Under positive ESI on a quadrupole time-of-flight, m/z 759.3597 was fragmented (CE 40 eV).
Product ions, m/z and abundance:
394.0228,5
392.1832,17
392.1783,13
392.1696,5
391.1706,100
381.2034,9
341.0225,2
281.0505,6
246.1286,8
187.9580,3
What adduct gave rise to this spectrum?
[2M+Na]+
Anyone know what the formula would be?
C20H24N4O3
